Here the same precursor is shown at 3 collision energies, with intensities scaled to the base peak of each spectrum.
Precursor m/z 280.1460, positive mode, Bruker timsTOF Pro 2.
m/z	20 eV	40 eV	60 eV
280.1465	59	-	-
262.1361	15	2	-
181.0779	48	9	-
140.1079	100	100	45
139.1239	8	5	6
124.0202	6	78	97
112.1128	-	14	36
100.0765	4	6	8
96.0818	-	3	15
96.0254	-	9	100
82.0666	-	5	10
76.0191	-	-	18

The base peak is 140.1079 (C8H14NO+) when the collision energy is low and 96.0254 (C5H3FN+) when it is high.
PRECURSOR_TYPE: [M+H]+. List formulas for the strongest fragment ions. 262.1361 C14H17FN3O+, 181.0779 C9H10FN2O+, 140.1079 C8H14NO+, 124.0202 C6H3FNO+, 112.1128 C7H14N+, 96.0818 C6H10N+, 96.0254 C5H3FN+. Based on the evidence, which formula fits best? C14H18FN3O2. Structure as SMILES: CC(CNC(=O)c1ccncc1F)N1CCCCC1=O.
